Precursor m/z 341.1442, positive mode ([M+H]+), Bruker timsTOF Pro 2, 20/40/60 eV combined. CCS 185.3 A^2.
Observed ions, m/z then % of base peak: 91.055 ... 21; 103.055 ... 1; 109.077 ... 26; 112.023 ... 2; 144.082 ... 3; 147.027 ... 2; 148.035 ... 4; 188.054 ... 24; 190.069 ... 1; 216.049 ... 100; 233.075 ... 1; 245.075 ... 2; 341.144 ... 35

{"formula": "C18H20N4OS", "smiles": "Cc1nc(Cc2ccccc2)sc1C(=O)NCCc1ccnn1C"}
